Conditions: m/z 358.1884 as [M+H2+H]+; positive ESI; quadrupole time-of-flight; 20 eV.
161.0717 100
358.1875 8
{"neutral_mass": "355.1644", "formula": "C18H21N5O3", "precursor_ion": "C18H24N5O3+", "fragments": "161.0717 C9H9N2O+", "smiles": "CCn1cc(OC2COCC2NC(=O)c2cnn3ccc(C)cc23)cn1"}
